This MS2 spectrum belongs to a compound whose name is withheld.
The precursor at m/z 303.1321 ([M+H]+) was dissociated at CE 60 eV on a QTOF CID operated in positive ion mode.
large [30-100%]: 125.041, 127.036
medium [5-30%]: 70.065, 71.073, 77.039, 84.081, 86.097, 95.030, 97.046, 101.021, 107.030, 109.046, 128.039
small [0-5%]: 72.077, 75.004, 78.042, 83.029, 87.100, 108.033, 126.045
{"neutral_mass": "302.1242", "precursor_ion": "C14H18F3N2O2+", "fragments": "95.030 C6H4F+; 86.097 C5H12N+; 84.081 C5H10N+; 77.039 C6H5+; 71.073 C4H9N+; 70.065 C4H8N+", "diagnostic_ions": "77.039 = phenyl", "formula": "C14H17F3N2O2", "rdbe": "6", "groups": "urea, benzene ring, aryl fluoride", "smiles": "C=C(C)CN(C)C(=O)NCc1c(F)cccc1OC(F)F"}
